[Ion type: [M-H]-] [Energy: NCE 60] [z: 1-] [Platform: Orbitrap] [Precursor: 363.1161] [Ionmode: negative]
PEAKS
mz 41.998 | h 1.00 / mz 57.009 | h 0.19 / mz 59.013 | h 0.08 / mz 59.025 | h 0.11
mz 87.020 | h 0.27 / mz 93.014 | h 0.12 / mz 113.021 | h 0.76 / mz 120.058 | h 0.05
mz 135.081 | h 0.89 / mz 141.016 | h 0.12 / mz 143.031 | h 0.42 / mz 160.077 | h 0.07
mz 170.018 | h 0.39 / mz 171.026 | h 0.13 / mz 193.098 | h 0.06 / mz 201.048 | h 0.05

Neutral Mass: 364.1235
Formula: C18H18F2N2O4
